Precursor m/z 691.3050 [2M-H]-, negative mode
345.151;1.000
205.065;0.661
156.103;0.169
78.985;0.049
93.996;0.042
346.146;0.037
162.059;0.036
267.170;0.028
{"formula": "C15H26N2O5S", "smiles": "C1CN(S(C)(=O)=O)CCC1C(=O)NC1(CC(=O)O)CCCCC1", "instrument": "Bruker timsTOF Pro 2", "collision_energy": "60 eV", "ccs": "259.4"}
